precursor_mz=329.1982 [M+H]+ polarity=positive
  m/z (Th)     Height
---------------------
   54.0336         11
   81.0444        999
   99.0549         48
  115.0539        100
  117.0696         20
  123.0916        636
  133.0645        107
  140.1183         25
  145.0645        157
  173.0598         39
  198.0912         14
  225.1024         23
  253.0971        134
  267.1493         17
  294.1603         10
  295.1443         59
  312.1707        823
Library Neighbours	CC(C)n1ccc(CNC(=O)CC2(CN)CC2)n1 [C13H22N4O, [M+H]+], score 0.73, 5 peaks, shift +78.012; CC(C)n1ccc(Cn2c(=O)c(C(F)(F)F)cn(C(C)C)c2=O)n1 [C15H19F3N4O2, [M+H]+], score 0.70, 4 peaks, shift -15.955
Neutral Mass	328.1899
Formula	C18H24N4O2
Fragments	312.1707 C18H22N3O2+, 253.0971 C15H13N2O2+, 145.0645 C10H9O+, 123.0916 C7H11N2+, 81.0444 C4H5N2+
Neutral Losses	H3N (ammonia) to 312.1707
Rdbe	9
Smiles	COc1cccc2c1CCC2(N)C(=O)NCc1ccn(C(C)C)n1
Name	1-amino-4-methoxy-N-{[1-(propan-2-yl)-1H-pyrazol-3-yl]methyl}-2,3-dihydro-1H-indene-1-carboxamide
Instrument	Orbitrap ID-X
Collision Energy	stepped or merged NCE 15/20/60
